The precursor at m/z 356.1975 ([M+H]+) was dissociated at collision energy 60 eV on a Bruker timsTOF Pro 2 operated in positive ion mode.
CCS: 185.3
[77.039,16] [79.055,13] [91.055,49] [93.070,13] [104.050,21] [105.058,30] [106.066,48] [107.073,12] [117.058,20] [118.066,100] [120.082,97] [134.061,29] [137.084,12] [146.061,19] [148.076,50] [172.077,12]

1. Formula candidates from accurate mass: C20H25N3O3 (+1.8 ppm), C12H29N5O5S (+3.6 ppm), C11H30N7O2PS (-4.8 ppm), C20H28ClF2N (+6.7 ppm), C10H29N9OS2 (-9.6 ppm); 45 CHNOPSFCl formulas within 10 ppm
2. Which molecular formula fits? C20H25N3O3
3. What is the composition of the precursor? C20H26N3O3+
4. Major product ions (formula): 148.076 C9H10NO+, 120.082 C8H10N+, 118.066 C8H8N+, 106.066 C7H8N+, 91.055 C7H7+
5. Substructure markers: 77.039 = phenyl
6. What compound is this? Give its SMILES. Cc1c(NCc2noc3c2CCCC3)cccc1C(=O)N1CCOCC1
7. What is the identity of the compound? 2-methyl-3-(morpholine-4-carbonyl)-N-[(4,5,6,7-tetrahydro-1,2-benzoxazol-3-yl)methyl]aniline
